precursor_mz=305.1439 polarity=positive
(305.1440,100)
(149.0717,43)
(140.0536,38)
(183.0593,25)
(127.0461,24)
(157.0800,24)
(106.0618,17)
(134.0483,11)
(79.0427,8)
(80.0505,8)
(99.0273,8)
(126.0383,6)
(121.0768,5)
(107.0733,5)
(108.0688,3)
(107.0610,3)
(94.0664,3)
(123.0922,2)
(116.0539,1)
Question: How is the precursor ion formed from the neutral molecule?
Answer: [M+H]+
Question: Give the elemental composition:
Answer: C15H20N4OS
Question: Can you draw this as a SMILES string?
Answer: Cc1nc(C)c(CCNC(=O)NC(C)c2ccncc2)s1
Question: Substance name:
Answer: 3-[2-(2,4-dimethyl-1,3-thiazol-5-yl)ethyl]-1-[1-(pyridin-4-yl)ethyl]urea
Question: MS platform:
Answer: Bruker timsTOF Pro 2
Question: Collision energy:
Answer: 20/40/60 eV combined
Question: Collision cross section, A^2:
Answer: 161.3
